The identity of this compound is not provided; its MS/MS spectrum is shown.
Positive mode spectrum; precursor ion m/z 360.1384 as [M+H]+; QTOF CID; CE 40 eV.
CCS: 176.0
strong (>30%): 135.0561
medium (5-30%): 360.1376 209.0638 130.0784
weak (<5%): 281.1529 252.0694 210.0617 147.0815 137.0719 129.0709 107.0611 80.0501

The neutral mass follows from [M+H]+ as 360.1384 - 1.0073 = 359.1311 Da.
With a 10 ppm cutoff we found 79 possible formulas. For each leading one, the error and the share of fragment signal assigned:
C18H21N3O3S +2.1 ppm, 98%
C16H18FN7S -4.8 ppm, 100%
C14H21N3O8 -4.8 ppm, 100%
Fragment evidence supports C18H21N3O3S and C14H21N3O8 equally; accepted formula C18H21N3O3S at +2.1 ppm with RDBE 10.
So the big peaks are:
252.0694 C12H14NO3S+, loss of C6H8N2
209.0638 C11H13O2S+, loss of C7H9N3O
137.0719 C7H9N2O+, loss of C11H13NO2S
135.0561 C7H7N2O+, loss of C11H15NO2S
130.0784 C10H10+, loss of C8H12N3O3S
Explained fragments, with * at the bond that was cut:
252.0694 *C(=O)N1CCc2ccc(S(C)(=O)=O)cc2CC1
209.0638 *CCc1ccc(S(C)(=O)=O)cc1CC*
137.0719 *C(=O)c1ccc(NC)nc1
135.0561 *C(=O)c1ccc(NC)nc1
Identified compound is 5-(7-methanesulfonyl-2,3,4,5-tetrahydro-1H-3-benzazepine-3-carbonyl)-N-methylpyridin-2-amine; C18H21N3O3S; CNc1ccc(C(=O)N2CCc3ccc(S(C)(=O)=O)cc3CC2)cn1
